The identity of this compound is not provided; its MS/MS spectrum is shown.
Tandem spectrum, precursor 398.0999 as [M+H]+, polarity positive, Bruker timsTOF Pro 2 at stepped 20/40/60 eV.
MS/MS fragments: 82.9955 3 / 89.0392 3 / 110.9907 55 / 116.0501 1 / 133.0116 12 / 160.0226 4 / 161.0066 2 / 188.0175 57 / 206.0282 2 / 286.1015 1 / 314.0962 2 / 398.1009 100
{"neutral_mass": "397.0919", "precursor_ion": "C20H20N3O2S2+", "formula": "C20H19N3O2S2", "rdbe": "13", "smiles": "O=C(c1ccsc1)N1CCCN(C(=O)c2ncsc2-c2ccccc2)CC1"}
